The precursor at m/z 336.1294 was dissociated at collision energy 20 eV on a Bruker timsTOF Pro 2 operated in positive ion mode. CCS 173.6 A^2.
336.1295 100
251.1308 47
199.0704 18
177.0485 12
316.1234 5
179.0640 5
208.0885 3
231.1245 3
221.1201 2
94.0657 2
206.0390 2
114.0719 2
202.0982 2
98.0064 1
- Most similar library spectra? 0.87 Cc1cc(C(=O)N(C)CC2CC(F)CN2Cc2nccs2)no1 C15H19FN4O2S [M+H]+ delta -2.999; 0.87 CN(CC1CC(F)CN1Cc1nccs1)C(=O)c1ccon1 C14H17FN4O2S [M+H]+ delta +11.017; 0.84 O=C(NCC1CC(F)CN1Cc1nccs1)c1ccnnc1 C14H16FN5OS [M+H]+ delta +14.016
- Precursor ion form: [M+H]+
- What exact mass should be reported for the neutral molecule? 335.1216
- Deduce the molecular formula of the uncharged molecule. C15H18FN5OS
- Identify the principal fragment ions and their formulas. 316.1234 C15H18N5OS+, 251.1308 C12H16FN4O+, 199.0704 C9H12FN2S+, 179.0640 C9H11N2S+, 177.0485 C9H9N2S+
- Best-matching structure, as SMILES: CN(CC1CC(F)CN1Cc1nccs1)C(=O)c1cncnc1
